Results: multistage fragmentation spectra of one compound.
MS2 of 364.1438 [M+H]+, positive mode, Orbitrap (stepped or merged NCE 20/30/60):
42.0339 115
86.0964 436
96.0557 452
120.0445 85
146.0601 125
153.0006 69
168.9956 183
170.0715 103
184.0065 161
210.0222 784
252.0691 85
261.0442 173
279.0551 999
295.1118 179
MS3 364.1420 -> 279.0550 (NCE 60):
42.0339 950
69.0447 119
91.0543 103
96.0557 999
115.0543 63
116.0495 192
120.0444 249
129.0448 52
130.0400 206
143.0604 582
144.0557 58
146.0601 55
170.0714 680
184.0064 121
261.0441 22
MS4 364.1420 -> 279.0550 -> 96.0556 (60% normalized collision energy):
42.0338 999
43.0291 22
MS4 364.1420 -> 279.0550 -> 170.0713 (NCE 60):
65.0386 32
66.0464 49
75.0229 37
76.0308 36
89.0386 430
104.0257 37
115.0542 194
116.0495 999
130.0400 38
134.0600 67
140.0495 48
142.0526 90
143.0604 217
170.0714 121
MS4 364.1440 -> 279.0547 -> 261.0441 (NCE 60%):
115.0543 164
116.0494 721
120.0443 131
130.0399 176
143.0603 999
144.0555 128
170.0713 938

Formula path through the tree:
C16H22N5O3S+ -(C5H11N)-> C11H11N4O3S+ -(C7H5NO3S)-> C4H6N3+
C16H22N5O3S+ -(C5H11N)-> C11H11N4O3S+ -(H2O)-> C11H9N4O2S+
Q: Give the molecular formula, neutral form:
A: C16H21N5O3S
Q: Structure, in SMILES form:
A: O=C(NCCn1cncn1)c1ccccc1S(=O)(=O)N1CCCCC1
